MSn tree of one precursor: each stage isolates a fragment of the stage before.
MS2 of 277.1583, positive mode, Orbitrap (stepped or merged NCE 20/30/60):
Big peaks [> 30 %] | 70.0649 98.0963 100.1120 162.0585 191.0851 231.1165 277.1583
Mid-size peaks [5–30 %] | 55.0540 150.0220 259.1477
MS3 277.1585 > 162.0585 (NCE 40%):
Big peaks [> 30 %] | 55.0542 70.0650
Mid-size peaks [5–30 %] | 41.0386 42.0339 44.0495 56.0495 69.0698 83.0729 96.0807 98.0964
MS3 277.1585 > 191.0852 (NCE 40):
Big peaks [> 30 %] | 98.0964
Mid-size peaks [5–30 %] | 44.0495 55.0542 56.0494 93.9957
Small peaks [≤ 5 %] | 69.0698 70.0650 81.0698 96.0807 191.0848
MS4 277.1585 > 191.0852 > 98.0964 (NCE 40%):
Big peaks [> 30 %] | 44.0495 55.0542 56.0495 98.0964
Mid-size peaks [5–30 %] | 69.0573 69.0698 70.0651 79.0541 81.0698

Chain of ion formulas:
C12H25N2O3S+ -(C6H13NO)-> C6H12NO2S+
C12H25N2O3S+ -(C5H10O)-> C7H15N2O2S+ -(CH3NO2S)-> C6H12N+
Adduct	[M+H]+
Formula	C12H24N2O3S
Smiles	S(=O)(=O)(N1CCCCCC1)N1CCCC1CCO
Name	2-[1-(azepane-1-sulfonyl)pyrrolidin-2-yl]ethan-1-ol
